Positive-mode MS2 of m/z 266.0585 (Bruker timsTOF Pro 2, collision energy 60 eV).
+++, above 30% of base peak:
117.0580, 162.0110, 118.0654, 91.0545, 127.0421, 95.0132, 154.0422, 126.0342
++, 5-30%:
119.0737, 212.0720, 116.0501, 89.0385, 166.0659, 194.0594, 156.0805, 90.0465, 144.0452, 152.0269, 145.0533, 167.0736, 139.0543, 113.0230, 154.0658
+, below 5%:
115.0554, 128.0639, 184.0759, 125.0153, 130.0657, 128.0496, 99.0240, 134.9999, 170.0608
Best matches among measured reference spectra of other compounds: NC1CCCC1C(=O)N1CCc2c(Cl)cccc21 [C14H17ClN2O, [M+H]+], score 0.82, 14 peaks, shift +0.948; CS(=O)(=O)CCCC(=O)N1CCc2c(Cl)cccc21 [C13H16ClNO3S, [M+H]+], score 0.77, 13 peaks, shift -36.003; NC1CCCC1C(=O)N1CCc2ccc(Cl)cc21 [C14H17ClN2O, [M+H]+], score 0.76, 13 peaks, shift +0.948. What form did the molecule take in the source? [M+H]+. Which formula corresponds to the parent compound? C13H12ClNO3. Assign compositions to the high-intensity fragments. 162.0110 C9H5ClN+, 118.0654 C8H8N+, 117.0580 C8H7N+. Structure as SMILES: O=C(O)C1(C(=O)N2CCc3c(Cl)cccc32)CC1. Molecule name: 1-(4-chloro-2,3-dihydro-1H-indole-1-carbonyl)cyclopropane-1-carboxylic acid.
